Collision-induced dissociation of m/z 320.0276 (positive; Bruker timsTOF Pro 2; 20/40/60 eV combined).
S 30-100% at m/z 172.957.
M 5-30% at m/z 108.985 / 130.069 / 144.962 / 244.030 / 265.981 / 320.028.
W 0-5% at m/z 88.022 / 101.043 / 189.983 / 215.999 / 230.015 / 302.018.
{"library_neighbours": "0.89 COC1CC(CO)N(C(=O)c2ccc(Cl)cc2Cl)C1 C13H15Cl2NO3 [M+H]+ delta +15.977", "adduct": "[M+H]+", "formula": "C13H15Cl2NO2S", "precursor_ion": "C13H16Cl2NO2S+", "fragments": "265.981 C9H10Cl2NO2S+, 244.030 C11H12Cl2NO+, 144.962 C6H3Cl2+, 130.069 C6H12NS+, 108.985 C6H2Cl+", "rdbe": "6", "smiles": "CC1CCN(C(=O)c2ccc(Cl)cc2Cl)CCS1=O", "name": "4-(2,4-dichlorobenzoyl)-7-methyl-1lambda4,4-thiazepan-1-one"}
